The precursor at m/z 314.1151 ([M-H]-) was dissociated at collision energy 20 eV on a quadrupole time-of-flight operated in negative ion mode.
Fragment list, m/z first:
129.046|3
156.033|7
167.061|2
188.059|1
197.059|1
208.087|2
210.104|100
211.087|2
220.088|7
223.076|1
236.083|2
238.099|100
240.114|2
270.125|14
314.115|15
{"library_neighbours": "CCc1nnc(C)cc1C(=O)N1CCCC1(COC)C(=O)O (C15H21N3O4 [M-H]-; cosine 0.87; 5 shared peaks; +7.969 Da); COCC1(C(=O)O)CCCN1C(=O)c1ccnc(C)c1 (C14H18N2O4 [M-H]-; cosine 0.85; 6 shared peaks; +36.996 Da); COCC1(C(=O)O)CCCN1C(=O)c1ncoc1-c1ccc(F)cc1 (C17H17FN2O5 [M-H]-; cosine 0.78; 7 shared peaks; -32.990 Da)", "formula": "C16H17N3O4", "fragments": "270.125 C15H16N3O2-, 238.099 C14H12N3O-, 210.104 C13H12N3-", "smiles": "COCC1(C(=O)O)CCCN1C(=O)c1cccc2nccnc12", "name": "2-(methoxymethyl)-1-(quinoxaline-5-carbonyl)pyrrolidine-2-carboxylic acid"}
